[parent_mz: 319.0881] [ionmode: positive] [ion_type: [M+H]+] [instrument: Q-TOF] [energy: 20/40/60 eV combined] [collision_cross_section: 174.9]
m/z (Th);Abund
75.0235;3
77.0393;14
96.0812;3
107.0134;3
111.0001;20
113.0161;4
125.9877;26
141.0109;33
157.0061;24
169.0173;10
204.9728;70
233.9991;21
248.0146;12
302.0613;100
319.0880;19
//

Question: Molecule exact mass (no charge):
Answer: 318.0805
Question: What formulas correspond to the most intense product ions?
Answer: 302.0613 C13H17ClNO3S+, 248.0146 C9H11ClNO3S+, 233.9991 C8H9ClNO3S+, 204.9728 C7H6ClO3S+, 141.0109 C7H6ClO+, 113.0161 C4H5N2S+, 111.0001 C6H4Cl+, 77.0393 C6H5+
Question: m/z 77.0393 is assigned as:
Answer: C6H5+
Question: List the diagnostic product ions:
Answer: 77.0393 = phenyl
Question: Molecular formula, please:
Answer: C13H19ClN2O3S
Question: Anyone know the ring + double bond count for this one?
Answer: 5
Question: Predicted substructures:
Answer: methoxy, primary amine, sulfonamide, benzene ring, piperidine, aryl chloride
Question: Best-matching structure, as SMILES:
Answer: COc1ccc(S(=O)(=O)N2CCC(N)CC2C)cc1Cl
